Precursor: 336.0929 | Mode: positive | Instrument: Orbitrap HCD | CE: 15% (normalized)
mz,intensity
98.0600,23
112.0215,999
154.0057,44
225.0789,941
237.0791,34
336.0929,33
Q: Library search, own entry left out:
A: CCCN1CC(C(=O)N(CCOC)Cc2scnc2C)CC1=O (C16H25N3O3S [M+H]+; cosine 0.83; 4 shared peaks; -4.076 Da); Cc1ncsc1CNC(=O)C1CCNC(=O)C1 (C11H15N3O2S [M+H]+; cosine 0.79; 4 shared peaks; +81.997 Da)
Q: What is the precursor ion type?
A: [M+H]+
Q: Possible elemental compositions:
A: C16H18ClN3OS (-0.9 ppm), C12H19FN3O3PS (-3.7 ppm), C19H11F2N3O (-4.2 ppm), C8H17Cl2F2N7O (+4.9 ppm); 36 CHNOPSFCl formulas within 5 ppm
Q: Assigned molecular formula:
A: C16H18ClN3OS
Q: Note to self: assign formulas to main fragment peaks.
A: 237.0791 C12H14ClN2O+, 225.0789 C11H14ClN2O+, 154.0057 C7H5ClNO+, 112.0215 C5H6NS+
Q: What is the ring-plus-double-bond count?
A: 9
Q: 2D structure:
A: Clc1ccc(NCc2cnc(C)s2)c(C(=O)N2CCCC2)c1
